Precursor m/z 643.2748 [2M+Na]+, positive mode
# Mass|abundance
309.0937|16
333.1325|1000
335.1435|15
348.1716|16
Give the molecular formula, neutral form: C17H18N4O2
Instrument: Bruker timsTOF Pro 2
Collision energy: stepped 20/40/60 eV
Collision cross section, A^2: 245.1
